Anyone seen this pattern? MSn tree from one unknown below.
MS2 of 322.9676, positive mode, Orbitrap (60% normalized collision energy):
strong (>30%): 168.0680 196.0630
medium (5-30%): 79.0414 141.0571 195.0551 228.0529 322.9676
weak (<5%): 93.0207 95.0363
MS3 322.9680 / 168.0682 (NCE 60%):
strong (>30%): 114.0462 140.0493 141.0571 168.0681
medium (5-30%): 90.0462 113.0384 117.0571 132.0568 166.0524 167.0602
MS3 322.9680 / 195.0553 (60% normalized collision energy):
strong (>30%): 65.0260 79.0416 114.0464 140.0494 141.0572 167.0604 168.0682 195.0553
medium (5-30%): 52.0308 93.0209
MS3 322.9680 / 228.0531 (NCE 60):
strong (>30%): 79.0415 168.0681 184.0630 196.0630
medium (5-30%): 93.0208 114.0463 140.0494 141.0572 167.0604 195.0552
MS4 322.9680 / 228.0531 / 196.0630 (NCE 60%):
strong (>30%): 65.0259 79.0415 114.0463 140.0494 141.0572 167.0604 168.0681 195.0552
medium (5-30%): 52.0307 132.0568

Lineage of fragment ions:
C12H8IN2O+, minus CIO gives C11H8N2+
C12H8IN2O+, minus HI gives C12H7N2O+
Identify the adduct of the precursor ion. [M+H]+. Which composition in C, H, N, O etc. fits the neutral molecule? C12H7IN2O. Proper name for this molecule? 2-(4-iodophenyl)[1,3]oxazolo[4,5-b]pyridine. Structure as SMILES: n1c(-c2ccc(I)cc2)oc2cccnc12.
